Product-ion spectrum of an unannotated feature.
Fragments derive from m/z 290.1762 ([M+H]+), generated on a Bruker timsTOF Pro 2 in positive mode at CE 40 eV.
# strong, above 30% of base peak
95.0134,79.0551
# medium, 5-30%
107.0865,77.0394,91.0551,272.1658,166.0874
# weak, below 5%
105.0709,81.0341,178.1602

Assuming [M+H]+, subtracting the adduct gives 290.1762 - 1.0073 = 289.1689 Da for the neutral.
10 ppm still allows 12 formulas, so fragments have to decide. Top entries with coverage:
C10H23N7OS +1.5 ppm, 56%
C17H23NO3 +3.9 ppm, 100%
C12H24ClN5O +6.9 ppm, 89%
C11H24N5O2P +7.5 ppm, 100%
C10H20FN7O2 +9.2 ppm, 100%
Result: C17H23NO3 (+3.9 ppm, RDBE 7). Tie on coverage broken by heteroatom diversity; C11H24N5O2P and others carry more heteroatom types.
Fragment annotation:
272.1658 C17H22NO2+, loss of water (H2O)
166.0874 C9H12NO2+, loss of C8H12O
107.0865 C8H11+, loss of C9H13NO3
95.0134 C5H3O2+, loss of C12H21NO
91.0551 C7H7+, loss of C10H17NO3
79.0551 C6H7+, loss of C11H17NO3
77.0394 C6H5+, loss of C11H19NO3
The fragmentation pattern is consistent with CC1(C)CN(C(=O)c2ccco2)CC2(CC3CCC2C3)O1, formula C17H23NO3.
